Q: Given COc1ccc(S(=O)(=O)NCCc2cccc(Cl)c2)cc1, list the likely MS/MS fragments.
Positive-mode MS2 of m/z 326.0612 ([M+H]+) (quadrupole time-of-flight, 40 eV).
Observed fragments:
mz = [77.0388,92.0261,103.0540,107.0492,123.0446,135.0556,139.0312,171.0130]
intensity = [96,40,24,100,47,17,19,15]
label = ["C6H5+","","C8H7+","C7H7O+","","","C8H8Cl+","C7H7O3S+"]
CCS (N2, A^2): 166.6
